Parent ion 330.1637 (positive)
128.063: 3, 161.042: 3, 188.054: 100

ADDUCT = [M+H]+
CANDIDATE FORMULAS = C18H23N3OS (+0.7 ppm), C10H19N9O4 (+1.3 ppm), C15H24FN3O2S (-2.7 ppm), C15H21F2N3O3 (+4.0 ppm), C13H23F4N3S (+4.7 ppm); 40 CHNOPSFCl formulas within 10 ppm
FORMULA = C18H23N3OS
PRECURSOR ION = C18H24N3OS+
FRAGMENTS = 188.054 C11H10NS+
SMILES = Cc1ncsc1-c1ccc(CN2CCNC(=O)C2C(C)C)cc1
INSTRUMENT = Bruker timsTOF Pro 2
COLLISION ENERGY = 40 eV
CCS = 186.0
